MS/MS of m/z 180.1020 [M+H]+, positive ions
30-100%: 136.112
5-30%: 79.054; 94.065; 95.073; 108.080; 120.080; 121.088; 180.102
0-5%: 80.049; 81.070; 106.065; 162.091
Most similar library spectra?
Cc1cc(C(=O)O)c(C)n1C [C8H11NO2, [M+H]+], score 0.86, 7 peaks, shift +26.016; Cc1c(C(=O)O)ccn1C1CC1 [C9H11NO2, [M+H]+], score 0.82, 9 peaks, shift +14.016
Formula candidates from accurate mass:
C10H13NO2 (+0.5 ppm)
Elemental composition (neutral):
C10H13NO2
Annotated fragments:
136.112 C9H14N+; 95.073 C6H9N+; 94.065 C6H8N+
Best-matching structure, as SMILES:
Cc1cc(C(=O)O)c(C)n1C1CC1
Instrument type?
Orbitrap ID-X
CE:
NCE 20/30/60 merged
